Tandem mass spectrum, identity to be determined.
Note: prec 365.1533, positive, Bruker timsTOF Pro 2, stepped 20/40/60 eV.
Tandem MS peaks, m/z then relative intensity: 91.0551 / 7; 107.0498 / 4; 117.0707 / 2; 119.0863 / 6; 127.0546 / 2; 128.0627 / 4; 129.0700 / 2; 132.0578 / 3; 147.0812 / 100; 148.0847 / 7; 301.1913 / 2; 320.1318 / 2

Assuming [M+H]+, what neutral mass results? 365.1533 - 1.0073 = 364.1460 Da.
Of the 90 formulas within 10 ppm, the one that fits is C18H24N2O4S (+0.9 ppm, RDBE 8).
MS2 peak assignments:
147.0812 C10H11O+, loss of C8H14N2O3S
132.0578 C9H8O+, loss of C9H17N2O3S
128.0627 C10H8+, loss of C8H17N2O4S
119.0863 C9H11+, loss of C9H14N2O4S
107.0498 C7H7O+, loss of C11H18N2O3S; hydroxybenzyl
91.0551 C7H7+, loss of C11H18N2O4S; benzyl/tropylium
The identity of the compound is NC(=O)C1C2CCCC2CN1S(=O)(=O)CCc1ccc2c(c1)CCO2, formula C18H24N2O4S.
